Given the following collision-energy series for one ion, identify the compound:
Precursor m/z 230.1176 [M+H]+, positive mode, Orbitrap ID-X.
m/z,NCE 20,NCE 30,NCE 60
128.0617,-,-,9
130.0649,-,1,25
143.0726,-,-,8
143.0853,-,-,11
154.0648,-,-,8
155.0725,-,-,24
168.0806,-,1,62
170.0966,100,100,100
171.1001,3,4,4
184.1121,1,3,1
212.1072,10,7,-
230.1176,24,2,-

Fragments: 170.0966 C12H12N+; 168.0806 C12H10N+; 155.0725 C11H9N+; 143.0853 C11H11+; 130.0649 C9H8N+
Formula: C14H15NO2
Name: 2-(2,3,4,9-tetrahydro-1H-carbazol-1-yl)acetic acid
Smiles: O=C(O)CC1CCCc2c1[nH]c1ccccc21
